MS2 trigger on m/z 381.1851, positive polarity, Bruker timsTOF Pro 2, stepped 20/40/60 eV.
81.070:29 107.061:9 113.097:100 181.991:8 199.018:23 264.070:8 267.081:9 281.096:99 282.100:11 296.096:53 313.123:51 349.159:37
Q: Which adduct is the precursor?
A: [M+H]+
Q: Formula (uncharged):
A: C19H28N2O4S
Q: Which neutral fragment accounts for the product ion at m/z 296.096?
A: C5H11N
Q: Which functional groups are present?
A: amide, methoxy, sulfonamide, benzene ring
Q: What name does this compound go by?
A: N-[4-(cyclopentylsulfamoyl)phenyl]-1-methoxycyclohexane-1-carboxamide
Q: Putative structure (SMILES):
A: COC1(C(=O)Nc2ccc(S(=O)(=O)NC3CCCC3)cc2)CCCCC1
